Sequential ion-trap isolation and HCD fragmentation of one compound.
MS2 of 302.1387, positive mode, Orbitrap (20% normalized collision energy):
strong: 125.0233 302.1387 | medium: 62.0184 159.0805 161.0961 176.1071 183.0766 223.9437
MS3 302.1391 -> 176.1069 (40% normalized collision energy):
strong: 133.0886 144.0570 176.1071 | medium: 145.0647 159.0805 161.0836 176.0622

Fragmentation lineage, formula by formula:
C17H20NO4+ -(C6H6O3)-> C11H14NO+
- Ionized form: [M+H]+
- What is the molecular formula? C17H19NO4
- Tentative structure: COc1cccc(C2CCCN2Cc2cc(C(=O)O)co2)c1
